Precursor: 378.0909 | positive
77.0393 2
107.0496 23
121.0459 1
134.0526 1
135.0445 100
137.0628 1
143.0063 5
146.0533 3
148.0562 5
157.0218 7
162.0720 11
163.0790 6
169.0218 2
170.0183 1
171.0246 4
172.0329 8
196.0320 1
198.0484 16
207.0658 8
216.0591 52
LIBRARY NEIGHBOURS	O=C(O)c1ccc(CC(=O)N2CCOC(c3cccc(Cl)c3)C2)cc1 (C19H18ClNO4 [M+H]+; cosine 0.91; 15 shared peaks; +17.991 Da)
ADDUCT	[M+H]+
NEUTRAL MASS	377.0830
CANDIDATE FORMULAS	C10H19ClF2N5O4P (+1.3 ppm), C19H17ClFNO4 (+1.6 ppm), C18H12FN7S (-6.0 ppm); 140 CHNOPSFCl formulas within 10 ppm
FORMULA	C19H17ClFNO4
FRAGMENTS	216.0591 C10H12ClFNO+, 198.0484 C10H10ClFN+, 162.0720 C10H9FN+, 135.0445 C8H7O2+, 107.0496 C7H7O+
RDBE	11
SMILES	O=C(O)c1ccc(CC(=O)N2CCOC(c3ccc(F)cc3Cl)C2)cc1
INSTRUMENT	Bruker timsTOF Pro 2
COLLISION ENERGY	40 eV
CCS	191.1
